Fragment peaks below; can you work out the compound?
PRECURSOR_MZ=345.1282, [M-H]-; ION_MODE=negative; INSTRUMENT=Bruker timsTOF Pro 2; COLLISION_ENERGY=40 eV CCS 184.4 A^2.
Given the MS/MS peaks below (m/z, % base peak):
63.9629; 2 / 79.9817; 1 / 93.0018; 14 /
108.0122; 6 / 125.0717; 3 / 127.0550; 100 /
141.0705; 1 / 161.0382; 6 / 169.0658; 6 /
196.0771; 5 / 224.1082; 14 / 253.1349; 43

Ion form [M-H]-; neutral M computed as 345.1282 + 1.0073 = 346.1355.
Exam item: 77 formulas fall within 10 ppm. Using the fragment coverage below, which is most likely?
C10H24ClFN6O2S +0.2 ppm, 100%
C18H22N2O3S +1.0 ppm, 100%
C12H23N6O2PS +4.0 ppm, 100%
Tied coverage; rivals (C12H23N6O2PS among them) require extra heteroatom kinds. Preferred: C18H22N2O3S, +1.0 ppm, RDBE 9.
Fragments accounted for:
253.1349 C16H17N2O-, loss of C2H4O2S
224.1082 C15H14NO-, loss of C3H7NO2S
196.0771 C13H10NO-, loss of C5H11NO2S
169.0658 C12H9O-, loss of C6H12N2O2S
161.0382 C5H9N2O2S-, loss of C13H12O
108.0122 C2H6NO2S-, loss of C16H15NO
93.0018 C2H5O2S-, loss of C16H16N2O
Verdict: CCS(=O)(=O)N1CCC(NC(=O)c2cccc3ccccc23)CC1 (formula C18H22N2O3S).
